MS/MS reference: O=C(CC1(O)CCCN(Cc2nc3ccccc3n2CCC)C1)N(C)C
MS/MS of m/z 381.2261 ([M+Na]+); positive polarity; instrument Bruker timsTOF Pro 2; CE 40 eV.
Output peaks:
m/z: 120.043,168.055,292.176,292.182,294.158,295.155,296.164,381.225
I(rel): 9.4,5.2,4.2,3.4,100.0,5.5,3.7,14.8
annotation: C5H7NNaO+,-,C17H23N3Na+,-,C16H21N3NaO+,C17H19N4O+,-,C20H30N4NaO2+
